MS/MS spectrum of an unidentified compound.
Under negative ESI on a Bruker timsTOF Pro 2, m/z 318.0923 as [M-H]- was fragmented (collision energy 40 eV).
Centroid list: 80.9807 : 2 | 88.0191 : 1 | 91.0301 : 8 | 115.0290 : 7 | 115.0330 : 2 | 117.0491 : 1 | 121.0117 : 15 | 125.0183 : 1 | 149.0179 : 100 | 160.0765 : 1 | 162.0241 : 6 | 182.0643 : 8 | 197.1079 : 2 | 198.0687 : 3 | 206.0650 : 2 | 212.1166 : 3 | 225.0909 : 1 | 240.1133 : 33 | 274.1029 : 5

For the [M-H]- case the neutral comes to 318.0923 + 1.0073 = 319.0996 Da.
formula_candidates=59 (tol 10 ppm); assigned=C15H17N3O3S; error=+1.6 ppm; rdbe=9
So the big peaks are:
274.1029 C14H16N3OS-, loss of carbon dioxide (CO2)
182.0643 C9H12NOS-, loss of C6H4N2O2
149.0179 C7H5N2S-, loss of C8H11NO3
Here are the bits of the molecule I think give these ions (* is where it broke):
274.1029 *C1CC(C)CCN1C(=O)c1ccc(-c2cc[nH]n2)s1
149.0179 *c1ccc(-c2cc[nH]n2)s1
Identified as CC1CCN(C(=O)c2ccc(-c3cc[nH]n3)s2)C(C(=O)O)C1 (molecular formula C15H17N3O3S).
